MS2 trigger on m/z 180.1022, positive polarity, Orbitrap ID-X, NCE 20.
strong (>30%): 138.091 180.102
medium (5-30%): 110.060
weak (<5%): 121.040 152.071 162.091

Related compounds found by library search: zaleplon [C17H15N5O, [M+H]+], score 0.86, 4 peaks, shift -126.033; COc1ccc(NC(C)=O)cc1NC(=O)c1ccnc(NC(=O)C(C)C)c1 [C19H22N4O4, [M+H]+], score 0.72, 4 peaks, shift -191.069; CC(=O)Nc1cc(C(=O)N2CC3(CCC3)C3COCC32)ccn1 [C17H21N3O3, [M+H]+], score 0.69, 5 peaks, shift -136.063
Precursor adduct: [M+H]+
Candidate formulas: C10H13NO2 (+1.6 ppm), C7H14FNO3 (-4.7 ppm)
Which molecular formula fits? C10H13NO2
Peak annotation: 152.071 C8H10NO2+, 138.091 C8H12NO+, 110.060 C6H8NO+
What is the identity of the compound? phenacetin
What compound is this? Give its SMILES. CCOc1ccc(NC(C)=O)cc1
